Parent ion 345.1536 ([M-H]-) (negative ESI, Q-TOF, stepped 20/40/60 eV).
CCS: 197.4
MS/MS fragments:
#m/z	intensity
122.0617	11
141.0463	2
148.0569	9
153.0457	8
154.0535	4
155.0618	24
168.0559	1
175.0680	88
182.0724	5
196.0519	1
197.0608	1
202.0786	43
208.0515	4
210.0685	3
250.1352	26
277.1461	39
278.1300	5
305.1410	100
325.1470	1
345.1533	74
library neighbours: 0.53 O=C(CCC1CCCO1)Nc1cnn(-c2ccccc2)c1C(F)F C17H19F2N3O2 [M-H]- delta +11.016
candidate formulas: C18H20F2N4O (+1.0 ppm), C13H20F6N4 (+4.8 ppm), C12H22F4N4O3 (-5.6 ppm); 58 CHNOPSFCl formulas within 10 ppm
formula: C18H20F2N4O
precursor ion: C18H19F2N4O-
fragments: 305.1410 C18H17N4O-, 277.1461 C17H17N4-, 202.0786 C11H9FN3-, 175.0680 C10H8FN2-, 155.0618 C10H7N2-
smiles: Cc1ccccc1-n1ncc(NC(=O)NC23CCCC2C3)c1C(F)F
